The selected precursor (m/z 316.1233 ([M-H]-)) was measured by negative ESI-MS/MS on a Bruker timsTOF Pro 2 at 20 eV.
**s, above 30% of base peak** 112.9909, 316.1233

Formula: C17H20ClN3O
Smiles: Cc1ccccc1C(CC(C)C)NC(=O)c1ncncc1Cl
